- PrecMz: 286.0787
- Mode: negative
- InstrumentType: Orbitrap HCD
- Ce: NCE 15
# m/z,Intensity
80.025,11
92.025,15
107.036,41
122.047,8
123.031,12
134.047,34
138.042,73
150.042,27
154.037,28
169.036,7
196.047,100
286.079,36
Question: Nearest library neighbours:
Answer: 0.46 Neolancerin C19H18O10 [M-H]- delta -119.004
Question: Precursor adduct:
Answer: [M-H]-
Question: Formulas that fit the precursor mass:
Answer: C10H11F6N3 (+0.9 ppm), C11H20Cl2FNO2 (+1.6 ppm), C9H13N5O6 (-2.1 ppm), C7H13ClF3N7 (-4.6 ppm); 18 CHNOPSFCl formulas within 5 ppm
Question: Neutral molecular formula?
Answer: C9H13N5O6
Question: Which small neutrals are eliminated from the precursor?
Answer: C5H8O4 (an anhydropentose) to 154.037
Question: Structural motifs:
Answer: alcohol; nitro; pyrimidine
Question: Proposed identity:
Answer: Clitocine
Question: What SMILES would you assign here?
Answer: Nc1ncnc(NC2OC(CO)C(O)C2O)c1[N+](=O)[O-]
